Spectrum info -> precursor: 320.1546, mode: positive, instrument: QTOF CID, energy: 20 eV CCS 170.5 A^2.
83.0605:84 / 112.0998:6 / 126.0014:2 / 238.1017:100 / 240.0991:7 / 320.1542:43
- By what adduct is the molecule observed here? [M+H]+
- Neutral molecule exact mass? 319.1467
- What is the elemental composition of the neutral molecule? C15H21N5OS
- Deduce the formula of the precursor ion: C15H22N5OS+
- Molecular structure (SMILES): CCN1CCN(C(=O)c2csnc2C)CC1c1nccn1C
